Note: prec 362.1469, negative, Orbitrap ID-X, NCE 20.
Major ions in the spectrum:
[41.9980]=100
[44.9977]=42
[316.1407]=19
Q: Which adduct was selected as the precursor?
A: [M+HCOO]-
Q: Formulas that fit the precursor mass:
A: C15H19N5O3 (-0.3 ppm), C10H20ClN9O (+2.4 ppm), C10H22F3N5OS (-3.2 ppm); 16 CHNOPSFCl formulas within 5 ppm
Q: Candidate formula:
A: C15H19N5O3
Q: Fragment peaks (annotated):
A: 316.1407 C15H18N5O3-, 41.9980 CNO-
Q: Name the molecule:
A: 3-[2-(MORPHOLIN-4-YL)PYRIDIN-4-YL]-N-(PROPAN-2-YL)-1,2,4-OXADIAZOLE-5-CARBOXAMIDE
Q: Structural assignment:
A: CC(C)NC(=O)c1nc(-c2ccnc(N3CCOCC3)c2)no1
